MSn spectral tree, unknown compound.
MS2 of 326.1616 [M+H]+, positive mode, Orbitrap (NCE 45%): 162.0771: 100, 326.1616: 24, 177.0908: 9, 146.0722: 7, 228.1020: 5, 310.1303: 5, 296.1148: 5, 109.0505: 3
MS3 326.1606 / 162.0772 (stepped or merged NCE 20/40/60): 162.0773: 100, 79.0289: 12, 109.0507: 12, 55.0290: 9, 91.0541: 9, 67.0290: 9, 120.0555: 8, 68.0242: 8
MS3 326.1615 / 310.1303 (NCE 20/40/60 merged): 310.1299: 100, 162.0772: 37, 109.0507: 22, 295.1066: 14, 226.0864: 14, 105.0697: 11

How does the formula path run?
C17H20N5O2+, minus C10H12O2 gives C7H8N5+
C17H20N5O2+, minus CH4 gives C16H16N5O2+
{"formula": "C17H19N5O2", "name": "6,7-dimethoxy-2-{5-methyl-[1,2,4]triazolo[1,5-a]pyrimidin-7-yl}-1,2,3,4-tetrahydroisoquinoline", "smiles": "COc1cc2c(cc1OC)CN(c1cc(C)nc3ncnn13)CC2"}
